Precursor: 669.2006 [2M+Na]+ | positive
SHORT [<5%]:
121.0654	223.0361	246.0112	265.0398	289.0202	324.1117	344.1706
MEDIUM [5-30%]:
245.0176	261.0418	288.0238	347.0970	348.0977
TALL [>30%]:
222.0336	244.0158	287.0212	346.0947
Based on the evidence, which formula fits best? C13H17N5O3S. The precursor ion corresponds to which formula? C26H34N10NaO6S2+. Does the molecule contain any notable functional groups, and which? amide; imide; urea; thioether; furan. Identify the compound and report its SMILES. CC(C)NC(=O)NC(=O)CSc1nnc(-c2ccco2)n1C. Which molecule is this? 1-(2-{[5-(furan-2-yl)-4-methyl-4H-1,2,4-triazol-3-yl]sulfanyl}acetyl)-3-(propan-2-yl)urea. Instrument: Bruker timsTOF Pro 2. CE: stepped 20/40/60 eV. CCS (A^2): 244.3.
